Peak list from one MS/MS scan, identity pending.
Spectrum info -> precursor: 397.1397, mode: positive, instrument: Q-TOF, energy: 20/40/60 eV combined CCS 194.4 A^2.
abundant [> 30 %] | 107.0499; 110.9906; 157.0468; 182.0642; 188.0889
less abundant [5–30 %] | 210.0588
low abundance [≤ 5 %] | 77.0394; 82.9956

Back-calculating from [M+H]+, 397.1397 - 1.0073 yields a neutral mass of 396.1324 Da.
Formula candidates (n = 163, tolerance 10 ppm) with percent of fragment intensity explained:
C14H20N8O4S -1.0 ppm, 100%
C19H22F2N2O3S +1.3 ppm, 100%
C13H24N4O8S +2.4 ppm, 100%
C15H21FN8S2 +2.4 ppm, 100%
Tie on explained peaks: C19H22F2N2O3S vs C14H20N8O4S. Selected C19H22F2N2O3S at +1.3 ppm, RDBE 9.
Observed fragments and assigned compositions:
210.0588 C10H12NO2S+, loss of C9H11F2NO
188.0889 C9H12F2NO+, loss of C10H11NO2S
157.0468 C8H7F2O+, loss of C11H16N2O2S
The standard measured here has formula C19H22F2N2O3S and structure CC(C)C(NC(=O)c1cccs1)C(=O)N(C)Cc1ccc(OC(F)F)cc1.
